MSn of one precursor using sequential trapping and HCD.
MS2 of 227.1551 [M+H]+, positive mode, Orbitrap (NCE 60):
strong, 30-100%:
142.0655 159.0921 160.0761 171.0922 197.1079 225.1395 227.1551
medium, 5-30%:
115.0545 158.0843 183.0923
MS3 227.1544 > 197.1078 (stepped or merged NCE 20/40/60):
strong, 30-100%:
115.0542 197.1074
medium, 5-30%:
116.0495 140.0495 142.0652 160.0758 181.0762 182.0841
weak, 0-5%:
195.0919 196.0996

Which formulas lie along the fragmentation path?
C15H19N2+ -(C2H6)-> C13H13N2+
FORMULA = C15H18N2
SMILES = Cc1cc(N2CCCCC2)nc2ccccc12
